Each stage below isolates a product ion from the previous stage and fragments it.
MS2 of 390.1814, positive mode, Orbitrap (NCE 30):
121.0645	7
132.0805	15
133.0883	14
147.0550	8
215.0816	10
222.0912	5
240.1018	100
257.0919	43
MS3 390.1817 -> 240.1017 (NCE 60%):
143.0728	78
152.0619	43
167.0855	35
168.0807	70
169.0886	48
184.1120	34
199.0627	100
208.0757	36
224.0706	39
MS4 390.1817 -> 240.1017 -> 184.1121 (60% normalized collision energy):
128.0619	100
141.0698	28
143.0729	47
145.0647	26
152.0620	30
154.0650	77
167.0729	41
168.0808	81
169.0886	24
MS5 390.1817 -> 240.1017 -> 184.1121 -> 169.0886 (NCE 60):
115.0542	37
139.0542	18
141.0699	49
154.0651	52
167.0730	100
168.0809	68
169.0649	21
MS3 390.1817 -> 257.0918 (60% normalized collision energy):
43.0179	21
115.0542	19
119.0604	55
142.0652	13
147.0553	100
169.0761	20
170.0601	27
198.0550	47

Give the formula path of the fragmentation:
C23H24N3O3+ -(C8H10N2O)-> C15H14NO2+ -(C2O2)-> C13H14N+ -(CH3)-> C12H11N+
C23H24N3O3+ -(C9H11N)-> C14H13N2O3+
Q: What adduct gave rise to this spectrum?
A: [M+H]+
Q: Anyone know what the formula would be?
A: C23H23N3O3
Q: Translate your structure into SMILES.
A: CC(=O)Nc1ccc(NC(=O)c2ccoc2CN2c3ccccc3CC2C)cc1
